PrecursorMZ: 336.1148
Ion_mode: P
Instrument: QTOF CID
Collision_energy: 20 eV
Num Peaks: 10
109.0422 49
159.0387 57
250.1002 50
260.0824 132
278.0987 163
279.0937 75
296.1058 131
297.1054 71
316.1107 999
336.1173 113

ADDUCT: [M+H]+
PRECURSOR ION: C16H16F2N3O3+
FORMULA: C16H15F2N3O3
RDBE: 10
SMILES: C1C(C(=O)O)C1c1ccc(NC(=O)c2cnn(C)c2C(F)F)cc1
